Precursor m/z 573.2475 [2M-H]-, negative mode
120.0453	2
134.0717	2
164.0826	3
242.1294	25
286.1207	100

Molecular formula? C15H17N3O3
Equivalents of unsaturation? 9
Candidate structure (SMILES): Cn1cc(CCCNC(=O)c2cccc(C(=O)O)c2)cn1
Instrument: Bruker timsTOF Pro 2
CE: 20/40/60 eV combined
CCS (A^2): 250.1
